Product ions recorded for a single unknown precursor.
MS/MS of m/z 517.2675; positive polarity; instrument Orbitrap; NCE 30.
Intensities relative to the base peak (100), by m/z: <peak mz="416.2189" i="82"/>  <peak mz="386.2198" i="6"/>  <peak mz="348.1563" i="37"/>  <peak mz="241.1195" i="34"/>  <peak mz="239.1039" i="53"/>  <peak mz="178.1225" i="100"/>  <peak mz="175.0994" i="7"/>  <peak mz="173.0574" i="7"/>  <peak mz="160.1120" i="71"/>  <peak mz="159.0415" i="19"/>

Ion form [M+H]+; neutral M computed as 517.2675 - 1.0073 = 516.2602.
Even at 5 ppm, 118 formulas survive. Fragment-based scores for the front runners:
C25H41ClN2O7 0.0 ppm, 92%
C24H41N2O8P +0.3 ppm, 99%
C29H35F3N2O3 +0.5 ppm, 100%
C27H32N8O3 +0.9 ppm, 100%
C23H37FN4O8 +1.3 ppm, 99%
Fragment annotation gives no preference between C29H35F3N2O3 and C27H32N8O3; C29H35F3N2O3 is the formula (+0.5 ppm, RDBE 12).
With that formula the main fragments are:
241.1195 C14H16F3+, loss of C15H20N2O3
239.1039 C14H14F3+, loss of C15H22N2O3
178.1225 C11H16NO+, loss of C18H20F3NO2
175.0994 C11H13NO+, loss of C18H23F3NO2
173.0574 C9H8F3+, loss of C20H28N2O3
160.1120 C11H14N+, loss of C18H22F3NO3
159.0415 C8H6F3+, loss of C21H30N2O3
Pretty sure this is Siponimod, C29H35F3N2O3, SMILES CCc1cc(C(C)=NOCc2ccc(C3CCCCC3)c(C(F)(F)F)c2)ccc1CN1CC(C(=O)O)C1.
